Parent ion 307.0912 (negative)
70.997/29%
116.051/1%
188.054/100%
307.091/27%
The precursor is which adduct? [M-H]-
Empirical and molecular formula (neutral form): C18H16N2OS
Can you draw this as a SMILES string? C(c1ccccc1)c1nc(C)c(C(=O)Nc2ccccc2)s1
Instrument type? Bruker timsTOF Pro 2
CE: 20 eV
CCS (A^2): 181.0
